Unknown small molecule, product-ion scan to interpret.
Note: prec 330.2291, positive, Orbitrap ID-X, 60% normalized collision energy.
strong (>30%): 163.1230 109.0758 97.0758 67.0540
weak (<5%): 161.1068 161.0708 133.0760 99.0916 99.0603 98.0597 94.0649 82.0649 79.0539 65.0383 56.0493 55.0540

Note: [M+H]+ assumed; M = 330.2291 - 1.0073 = 329.2218 Da.
5 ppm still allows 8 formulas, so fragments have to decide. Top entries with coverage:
C18H27N5O +0.8 ppm, 99%
C15H28FN5O2 -2.7 ppm, 98%
C16H32N3O2P -4.2 ppm, 97%
C17H32ClN3O -4.8 ppm, 78%
The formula C18H27N5O best accounts for the observed fragments, at +0.8 ppm and RDBE 8.
Proposed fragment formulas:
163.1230 C10H15N2+, loss of C8H13N3O
109.0758 C6H9N2+, loss of C12H19N3O
99.0916 C5H11N2+, loss of C13H17N3O
97.0758 C5H9N2+, loss of C13H19N3O
67.0540 C5H7+, loss of C13H21N5O
Possible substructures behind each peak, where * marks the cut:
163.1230 *Cc1cn(C)nc1C1CCCC1
97.0758 *Cc1cn(C)nc1*
67.0540 *C1CCCC1
The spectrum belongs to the C18H27N5O compound Cc1noc(C2CCN(Cc3cn(C)nc3C3CCCC3)CC2)n1.
